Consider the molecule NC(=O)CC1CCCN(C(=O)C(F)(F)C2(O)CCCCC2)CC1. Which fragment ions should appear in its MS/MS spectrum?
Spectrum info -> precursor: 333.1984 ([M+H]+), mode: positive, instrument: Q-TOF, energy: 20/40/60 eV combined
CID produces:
mass/charge: 295.1824 139.0557 333.1987 91.0545 140.1073 109.0451 315.1880 96.0813 121.0451 278.1556 111.0608 298.1618 275.1756 119.0495
Relative intensity: 1000 833 371 356 223 220 161 132 126 107 76 62 61 61
assignment: - [C8H8FO+] [C16H27F2N2O3+] [C7H7+] [C8H14NO+] [C7H6F+] [C16H25F2N2O2+] [C6H10N+] - [C16H21FNO2+] [C7H8F+] [C16H22F2NO2+] [C16H23N2O2+] [C8H7O+]
CCS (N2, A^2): 172.0
